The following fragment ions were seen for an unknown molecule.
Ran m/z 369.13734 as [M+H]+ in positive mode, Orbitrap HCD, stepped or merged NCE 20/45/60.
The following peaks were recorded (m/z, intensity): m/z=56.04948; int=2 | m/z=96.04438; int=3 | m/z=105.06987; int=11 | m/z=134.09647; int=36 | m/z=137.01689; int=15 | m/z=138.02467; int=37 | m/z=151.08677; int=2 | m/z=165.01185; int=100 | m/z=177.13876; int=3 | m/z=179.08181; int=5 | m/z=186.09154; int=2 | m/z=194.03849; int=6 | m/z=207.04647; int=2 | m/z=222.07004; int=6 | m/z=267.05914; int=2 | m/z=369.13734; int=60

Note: [M+H]+ assumed; M = 369.13734 - 1.0073 = 368.1301 Da.
Tolerance 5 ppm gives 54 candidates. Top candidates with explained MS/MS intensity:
C19H20N4O2S -1.7 ppm, 100%
C14H20F4N4OS +1.8 ppm, 96%
C13H19F3N4O5 -1.9 ppm, 77%
C10H22FN8O2PS -2.0 ppm, 100%
C12H17FN10OS +2.5 ppm, 98%
Result: C19H20N4O2S (-1.7 ppm, RDBE 12). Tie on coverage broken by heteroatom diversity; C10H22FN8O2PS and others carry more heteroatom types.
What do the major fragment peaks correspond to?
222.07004 C10H12N3OS+, loss of C9H9NO
194.03849 C8H8N3OS+, loss of C11H13NO
165.01185 C7H5N2OS+, loss of C12H16N2O
138.02467 C6H6N2S+, loss of C13H15N2O2
137.01689 C6H5N2S+, loss of C13H16N2O2
134.09647 C9H12N+, loss of C10H9N3O2S
105.06987 C8H9+, loss of C11H12N4O2S
Annotated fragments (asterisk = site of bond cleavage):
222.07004 *CCCN(*)C(=O)Cc1csc2nccn12
194.03849 *CN(*)C(=O)Cc1csc2nccn12
165.01185 *C(=O)Cc1csc2nccn12
138.02467 *Cc1csc2nccn12
All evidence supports C19H20N4O2S with the connectivity O=C1NCCCN(C(=O)Cc2csc3nccn23)C1Cc1ccccc1.
Stereo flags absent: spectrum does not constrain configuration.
